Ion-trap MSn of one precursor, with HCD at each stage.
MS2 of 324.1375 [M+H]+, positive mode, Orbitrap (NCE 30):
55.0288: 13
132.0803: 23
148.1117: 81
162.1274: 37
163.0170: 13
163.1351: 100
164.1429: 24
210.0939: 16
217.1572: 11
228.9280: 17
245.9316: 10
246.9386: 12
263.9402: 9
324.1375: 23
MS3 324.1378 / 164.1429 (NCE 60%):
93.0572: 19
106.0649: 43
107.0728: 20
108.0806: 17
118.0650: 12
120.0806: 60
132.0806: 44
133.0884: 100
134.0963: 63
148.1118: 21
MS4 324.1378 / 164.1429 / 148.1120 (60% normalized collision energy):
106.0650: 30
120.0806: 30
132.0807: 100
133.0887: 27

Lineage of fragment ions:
C15H22N3O3S+, minus C4H4N2O3S gives C11H18N+, minus CH4 gives C10H14N+
Formula: C15H21N3O3S
Smiles: Cc1onc(N)c1S(=O)(=O)N(C)c1ccc(C(C)(C)C)cc1
